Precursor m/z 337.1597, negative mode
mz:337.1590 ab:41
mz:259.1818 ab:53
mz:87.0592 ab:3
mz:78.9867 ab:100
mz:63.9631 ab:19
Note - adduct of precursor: [M-H]-
Formula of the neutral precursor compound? C17H26N2O3S
Proposed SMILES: CC(C)C1CC(CNC(=O)CN(C)S(C)(=O)=O)c2ccccc21
Which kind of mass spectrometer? Bruker timsTOF Pro 2
Which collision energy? 20/40/60 eV combined
CCS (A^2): 183.6
